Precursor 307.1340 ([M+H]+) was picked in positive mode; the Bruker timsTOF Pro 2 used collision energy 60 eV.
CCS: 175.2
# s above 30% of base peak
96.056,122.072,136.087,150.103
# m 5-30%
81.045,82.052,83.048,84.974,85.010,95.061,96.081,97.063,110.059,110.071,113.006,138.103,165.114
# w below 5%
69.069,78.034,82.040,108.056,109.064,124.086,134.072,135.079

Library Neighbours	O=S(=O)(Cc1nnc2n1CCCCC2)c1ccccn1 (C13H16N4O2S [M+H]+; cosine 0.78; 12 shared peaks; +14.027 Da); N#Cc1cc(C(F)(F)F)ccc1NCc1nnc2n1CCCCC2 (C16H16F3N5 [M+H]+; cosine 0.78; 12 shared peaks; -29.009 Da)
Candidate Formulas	C13H24ClN2O2P (+1.1 ppm), C13H18N6OS (+1.4 ppm), C7H21Cl2FN8 (+5.5 ppm), C9H18N6O6 (-6.7 ppm), C7H18ClF3N8 (-9.1 ppm); 39 CHNOPSFCl formulas within 10 ppm
Formula	C13H18N6OS
Fragments	150.103 C8H12N3+; 138.103 C7H12N3+; 136.087 C7H10N3+; 122.072 C6H8N3+; 96.056 C4H6N3+
Rdbe	8
Name	4-ethyl-N-({5H,6H,7H,8H,9H-[1,2,4]triazolo[4,3-a]azepin-3-yl}methyl)-1,2,3-thiadiazole-5-carboxamide
Smiles	CCc1nnsc1C(=O)NCc1nnc2n1CCCCC2
